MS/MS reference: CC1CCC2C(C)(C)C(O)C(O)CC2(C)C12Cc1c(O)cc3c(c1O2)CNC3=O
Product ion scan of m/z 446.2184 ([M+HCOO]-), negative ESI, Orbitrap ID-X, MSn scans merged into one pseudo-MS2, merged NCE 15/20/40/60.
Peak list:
high at m/z 177.0429 [C9H7NO3-], 400.2105 [C23H30NO5-].
mid at m/z 148.0403 [C8H6NO2-], 163.0274 [C8H5NO3-], 176.0350 [C9H6NO3-].
low at m/z 164.0353 [C8H6NO3-], 209.0323.
